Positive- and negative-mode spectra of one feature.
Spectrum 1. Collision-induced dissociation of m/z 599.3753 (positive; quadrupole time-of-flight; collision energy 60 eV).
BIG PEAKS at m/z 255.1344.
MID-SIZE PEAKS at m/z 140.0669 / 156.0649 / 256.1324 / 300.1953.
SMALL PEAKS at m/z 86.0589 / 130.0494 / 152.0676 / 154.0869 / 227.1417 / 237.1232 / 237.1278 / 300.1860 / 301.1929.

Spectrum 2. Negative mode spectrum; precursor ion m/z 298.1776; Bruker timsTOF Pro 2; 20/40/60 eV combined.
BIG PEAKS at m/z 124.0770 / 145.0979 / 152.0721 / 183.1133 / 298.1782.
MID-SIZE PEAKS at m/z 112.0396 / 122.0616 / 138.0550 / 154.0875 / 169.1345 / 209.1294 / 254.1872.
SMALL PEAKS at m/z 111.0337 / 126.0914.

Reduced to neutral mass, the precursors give 299.1840 from 599.3753 as [2M+H]+; 299.1849 from 298.1776 as [M-H]-.
- Deduce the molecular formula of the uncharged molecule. C14H25N3O4
- Which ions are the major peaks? from the [M-H]- precursor, 183.1133 C9H15N2O2-; 154.0875 C8H12NO2-; 152.0721 C8H10NO2-; 145.0979 C6H13N2O2-; 124.0770 C7H10NO-
- Annotated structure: CC(C)N1CC(C(=O)N(CCN(C)C)CC(=O)O)CC1=O
